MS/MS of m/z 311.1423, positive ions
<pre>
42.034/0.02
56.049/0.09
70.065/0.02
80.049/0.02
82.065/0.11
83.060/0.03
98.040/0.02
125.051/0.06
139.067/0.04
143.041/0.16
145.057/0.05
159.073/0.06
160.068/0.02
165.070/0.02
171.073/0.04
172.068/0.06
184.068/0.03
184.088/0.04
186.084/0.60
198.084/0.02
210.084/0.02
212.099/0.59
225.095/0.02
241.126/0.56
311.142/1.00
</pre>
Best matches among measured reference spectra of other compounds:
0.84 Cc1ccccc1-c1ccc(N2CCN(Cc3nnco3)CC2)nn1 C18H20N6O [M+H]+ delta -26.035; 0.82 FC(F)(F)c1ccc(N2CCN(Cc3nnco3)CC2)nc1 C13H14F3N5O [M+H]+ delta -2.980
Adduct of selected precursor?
[M+H]+
Give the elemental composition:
C13H16F2N6O
Output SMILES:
Cc1nc(C(F)F)cc(N2CCN(Cc3ncon3)CC2)n1
MS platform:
Orbitrap ID-X
Energy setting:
merged NCE 20/30/60
